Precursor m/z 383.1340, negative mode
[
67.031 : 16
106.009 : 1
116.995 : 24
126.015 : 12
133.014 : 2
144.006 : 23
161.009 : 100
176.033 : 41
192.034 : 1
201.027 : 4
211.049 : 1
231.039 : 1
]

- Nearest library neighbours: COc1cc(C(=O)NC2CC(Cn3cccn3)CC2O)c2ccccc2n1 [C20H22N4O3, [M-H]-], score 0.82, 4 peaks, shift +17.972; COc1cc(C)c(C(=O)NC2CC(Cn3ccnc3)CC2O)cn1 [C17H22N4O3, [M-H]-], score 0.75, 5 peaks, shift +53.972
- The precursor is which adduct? [M-H]-
- Which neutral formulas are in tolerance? C9H21ClF4N8O2 (+0.2 ppm), C17H19F3N4O3 (+0.9 ppm), C16H26F2O6S (-1.4 ppm), C22H19F3N2O (-9.6 ppm); 118 CHNOPSFCl formulas within 10 ppm
- Proposed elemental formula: C17H19F3N4O3
- Propose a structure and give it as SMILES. C(F)(F)(F)c1cc(C(=O)NC2CC(Cn3ccnc3)CC2O)cnc1OC
- MS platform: Bruker timsTOF Pro 2
- CE: 60 eV
- CCS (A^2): 192.5
